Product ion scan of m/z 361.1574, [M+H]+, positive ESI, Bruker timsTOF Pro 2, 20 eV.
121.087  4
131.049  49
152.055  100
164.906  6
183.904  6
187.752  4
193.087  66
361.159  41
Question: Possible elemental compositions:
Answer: C22H20F4 (0.0 ppm), C19H24N2O3S (-1.8 ppm), C21H25ClO3 (+2.5 ppm); 90 CHNOPSFCl formulas within 10 ppm
Question: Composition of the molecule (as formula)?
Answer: C19H24N2O3S
Question: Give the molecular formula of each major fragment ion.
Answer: 152.055 C8H10NS+; 131.049 C9H7O+
Question: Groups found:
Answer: aniline nitrogen, sulfonamide, benzene ring
Question: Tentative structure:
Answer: c1cc(NCc2ccccc2OC(C)C)cc(S(=O)(=O)NC2CC2)c1
Question: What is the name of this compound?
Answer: N-cyclopropyl-3-({[2-(propan-2-yloxy)phenyl]methyl}amino)benzene-1-sulfonamide
